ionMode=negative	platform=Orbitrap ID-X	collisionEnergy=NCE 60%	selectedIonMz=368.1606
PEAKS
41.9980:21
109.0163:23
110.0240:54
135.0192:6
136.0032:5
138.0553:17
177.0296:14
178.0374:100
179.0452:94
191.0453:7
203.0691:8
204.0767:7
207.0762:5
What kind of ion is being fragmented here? [M-H]-
Which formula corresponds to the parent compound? C20H23N3O4
Q: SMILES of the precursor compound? CCOc1cn2c(cc1=O)C(=O)N(CCNC(=O)c1ccccc1C)CC2
